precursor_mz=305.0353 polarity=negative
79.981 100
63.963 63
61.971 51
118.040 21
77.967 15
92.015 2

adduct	[M-H]-
formula	C12H10N4O4S
smiles	c1ccc(-c2noc(-c3cc(S(N)(=O)=O)c(C)o3)n2)nc1
instrument	Bruker timsTOF Pro 2
collision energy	60 eV
ccs	174.9
